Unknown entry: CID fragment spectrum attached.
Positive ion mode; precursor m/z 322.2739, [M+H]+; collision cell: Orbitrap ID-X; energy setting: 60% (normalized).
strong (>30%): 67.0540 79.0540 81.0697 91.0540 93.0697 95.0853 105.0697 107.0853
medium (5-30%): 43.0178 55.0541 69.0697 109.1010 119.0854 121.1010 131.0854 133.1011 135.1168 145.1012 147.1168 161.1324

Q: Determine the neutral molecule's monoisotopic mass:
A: 321.2668
Q: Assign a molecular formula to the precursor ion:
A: C20H36NO2+
Q: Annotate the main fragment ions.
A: 107.0853 C8H11+; 105.0697 C8H9+; 95.0853 C7H11+; 93.0697 C7H9+; 91.0540 C7H7+; 81.0697 C6H9+; 79.0540 C6H7+; 67.0540 C5H7+
Q: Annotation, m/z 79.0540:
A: C6H7+
Q: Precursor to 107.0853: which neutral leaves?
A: C12H25NO2
Q: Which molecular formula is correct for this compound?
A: C20H35NO2
Q: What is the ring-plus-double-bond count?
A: 4
Q: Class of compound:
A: Organooxygen compounds
Q: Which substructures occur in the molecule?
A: alcohol; primary amine
Q: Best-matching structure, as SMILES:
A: C(O)C1CC(O)CCC1(C)C1CCC2(C)C(=C)CCC2C1CN
Q: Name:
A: rosiptor
